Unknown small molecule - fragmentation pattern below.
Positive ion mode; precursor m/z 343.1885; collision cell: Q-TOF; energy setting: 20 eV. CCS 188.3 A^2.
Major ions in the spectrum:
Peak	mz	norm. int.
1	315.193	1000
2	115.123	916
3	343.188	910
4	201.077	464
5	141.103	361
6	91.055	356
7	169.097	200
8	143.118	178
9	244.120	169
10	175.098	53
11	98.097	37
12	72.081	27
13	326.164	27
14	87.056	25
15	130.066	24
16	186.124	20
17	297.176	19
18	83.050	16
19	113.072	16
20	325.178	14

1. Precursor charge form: [M+H]+
2. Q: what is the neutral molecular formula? C17H22N6O2
3. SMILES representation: CC(C)C1C(=O)NCCN1C(=O)Nc1cn(Cc2ccccc2)nn1
